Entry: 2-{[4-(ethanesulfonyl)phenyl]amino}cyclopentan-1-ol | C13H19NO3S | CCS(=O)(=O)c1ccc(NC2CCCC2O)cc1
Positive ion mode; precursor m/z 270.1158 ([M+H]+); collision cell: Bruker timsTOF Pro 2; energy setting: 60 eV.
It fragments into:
130.0655 [100.0%] 93.0576 [98.0%] 108.0447 [58.8%] 140.0170 [56.1%] 158.0965 [47.3%] 117.0579 [43.3%] 159.1037 [39.8%] 91.0547 [29.4%] 143.0732 [27.9%] 76.0309 [15.1%] 77.0385 [14.4%] 92.0497 [14.1%] 67.0542 [9.8%] 80.0493 [9.6%] 112.0224 [9.2%] 115.0545 [8.2%]
CCS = 168.9
